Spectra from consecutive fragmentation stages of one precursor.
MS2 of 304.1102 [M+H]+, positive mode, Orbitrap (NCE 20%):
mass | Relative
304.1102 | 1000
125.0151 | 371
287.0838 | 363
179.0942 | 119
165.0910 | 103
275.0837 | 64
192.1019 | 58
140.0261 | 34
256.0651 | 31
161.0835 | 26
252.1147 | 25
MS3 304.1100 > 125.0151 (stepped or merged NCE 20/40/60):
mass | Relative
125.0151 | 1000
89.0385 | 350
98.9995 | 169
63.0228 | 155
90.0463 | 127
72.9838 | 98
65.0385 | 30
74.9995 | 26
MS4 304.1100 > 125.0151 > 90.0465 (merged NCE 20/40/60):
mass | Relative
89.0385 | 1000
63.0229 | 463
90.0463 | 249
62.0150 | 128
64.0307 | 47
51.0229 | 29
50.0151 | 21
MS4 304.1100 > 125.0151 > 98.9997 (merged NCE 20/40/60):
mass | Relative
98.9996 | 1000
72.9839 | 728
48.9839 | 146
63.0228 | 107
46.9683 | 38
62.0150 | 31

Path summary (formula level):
C17H19ClNO2+ -(C10H13NO2)-> C7H6Cl+ -(Cl)-> C7H6+
C17H19ClNO2+ -(C10H13NO2)-> C7H6Cl+ -(C2H2)-> C5H4Cl+
Candidate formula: C17H18ClNO2
Suggested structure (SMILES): COc1cc2c(cc1OC)C(c1ccc(Cl)cc1)NCC2
Best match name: 1-(4-chlorophenyl)-6,7-dimethoxy-1,2,3,4-tetrahydroisoquinoline
